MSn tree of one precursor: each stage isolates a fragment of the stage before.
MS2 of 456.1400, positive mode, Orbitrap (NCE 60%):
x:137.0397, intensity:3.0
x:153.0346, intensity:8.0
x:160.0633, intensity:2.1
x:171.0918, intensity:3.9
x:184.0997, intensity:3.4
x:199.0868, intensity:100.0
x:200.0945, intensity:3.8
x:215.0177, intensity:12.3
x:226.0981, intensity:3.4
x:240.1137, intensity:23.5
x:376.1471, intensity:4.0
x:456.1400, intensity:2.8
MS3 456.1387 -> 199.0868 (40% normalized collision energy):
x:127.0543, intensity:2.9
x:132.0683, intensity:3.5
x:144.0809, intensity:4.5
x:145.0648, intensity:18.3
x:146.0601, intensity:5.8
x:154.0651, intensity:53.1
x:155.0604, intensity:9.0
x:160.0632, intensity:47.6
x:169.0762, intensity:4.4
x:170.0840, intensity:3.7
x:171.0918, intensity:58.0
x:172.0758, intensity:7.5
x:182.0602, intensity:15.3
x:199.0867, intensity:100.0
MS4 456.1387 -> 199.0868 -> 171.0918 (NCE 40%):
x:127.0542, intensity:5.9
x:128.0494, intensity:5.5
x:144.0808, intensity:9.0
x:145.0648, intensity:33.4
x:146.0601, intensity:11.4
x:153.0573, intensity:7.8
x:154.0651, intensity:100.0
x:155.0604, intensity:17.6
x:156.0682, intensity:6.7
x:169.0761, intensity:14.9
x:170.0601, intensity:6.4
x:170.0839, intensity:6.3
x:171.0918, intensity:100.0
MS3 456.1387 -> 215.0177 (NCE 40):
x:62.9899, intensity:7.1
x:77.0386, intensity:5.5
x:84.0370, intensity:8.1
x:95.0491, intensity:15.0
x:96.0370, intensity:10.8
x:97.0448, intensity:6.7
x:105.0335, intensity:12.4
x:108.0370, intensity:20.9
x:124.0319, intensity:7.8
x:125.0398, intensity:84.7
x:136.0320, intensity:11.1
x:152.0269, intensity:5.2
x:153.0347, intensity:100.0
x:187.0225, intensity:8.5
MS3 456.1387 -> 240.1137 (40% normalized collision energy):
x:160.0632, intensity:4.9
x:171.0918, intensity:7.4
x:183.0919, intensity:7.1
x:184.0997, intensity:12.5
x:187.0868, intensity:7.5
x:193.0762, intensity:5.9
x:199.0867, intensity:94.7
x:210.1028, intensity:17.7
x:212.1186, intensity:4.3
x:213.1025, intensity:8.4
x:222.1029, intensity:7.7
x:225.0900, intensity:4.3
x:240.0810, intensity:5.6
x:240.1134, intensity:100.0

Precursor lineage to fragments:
C23H23FN3O4S+ -(C11H12FNO3S)-> C12H11N2O+ -(CO)-> C11H11N2+
C23H23FN3O4S+ -(C14H15N3O)-> C9H8FO3S+
C23H23FN3O4S+ -(C9H9FO3S)-> C14H14N3O+
ADDUCT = [M+H]+
FORMULA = C23H22FN3O4S
CLASS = Benzoxazepines
SMILES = Cc1c(C(=O)N2CCOc3ccc(-c4ccc(N)nc4)cc3C2)ccc(S(C)(=O)=O)c1F
